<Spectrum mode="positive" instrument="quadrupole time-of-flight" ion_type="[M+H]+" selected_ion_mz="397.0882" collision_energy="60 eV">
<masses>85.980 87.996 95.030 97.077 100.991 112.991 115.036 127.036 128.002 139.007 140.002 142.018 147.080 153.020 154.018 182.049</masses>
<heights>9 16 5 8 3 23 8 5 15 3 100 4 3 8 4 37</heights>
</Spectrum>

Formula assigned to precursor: C17H16ClF2N4O3+
Neutral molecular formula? C17H15ClF2N4O3
SMILES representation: O=C(NC(C(=O)O)c1cc(F)ccc1F)c1nc(N2CCCC2)ncc1Cl
